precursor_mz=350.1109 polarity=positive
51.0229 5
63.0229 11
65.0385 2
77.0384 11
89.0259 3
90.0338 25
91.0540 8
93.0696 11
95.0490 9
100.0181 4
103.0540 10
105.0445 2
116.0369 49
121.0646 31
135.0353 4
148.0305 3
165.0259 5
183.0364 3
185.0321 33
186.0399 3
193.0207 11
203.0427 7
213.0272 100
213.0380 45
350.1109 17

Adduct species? [M+H]+. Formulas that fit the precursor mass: C15H11N9O2 (+0.2 ppm), C17H14F3N3O2 (-0.5 ppm), C15H19N5OS2 (+1.5 ppm), C13H21FN3O3PS (+3.1 ppm); 44 CHNOPSFCl formulas within 5 ppm. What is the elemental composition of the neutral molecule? C17H14F3N3O2. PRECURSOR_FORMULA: C17H15F3N3O2+. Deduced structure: O=C(NCCc1ccc(O)cc1)c1ccc2nc(C(F)(F)F)[nH]c2c1. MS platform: Orbitrap ID-X, MSn scans merged into one pseudo-MS2. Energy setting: NCE 20/30/40/60 merged.
